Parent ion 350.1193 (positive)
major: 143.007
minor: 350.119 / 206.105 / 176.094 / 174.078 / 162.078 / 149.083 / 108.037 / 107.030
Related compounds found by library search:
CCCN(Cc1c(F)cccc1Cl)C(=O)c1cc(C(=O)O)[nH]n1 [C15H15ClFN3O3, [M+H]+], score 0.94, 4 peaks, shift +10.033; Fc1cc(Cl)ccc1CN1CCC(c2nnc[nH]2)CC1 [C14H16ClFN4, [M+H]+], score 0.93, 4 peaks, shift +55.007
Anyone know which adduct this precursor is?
[M+H]+
Top-ranked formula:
C16H17ClFN5O
For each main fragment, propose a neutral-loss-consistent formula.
143.007 C7H5ClF+
Key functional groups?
methoxy, benzene ring, pyrazole, pyrimidine, aryl fluoride, aryl chloride
Proposed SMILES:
c1c(CN(CCOC)c2ncnc3c2cnn3C)ccc(F)c1Cl
Instrument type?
Bruker timsTOF Pro 2
Collision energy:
40 eV
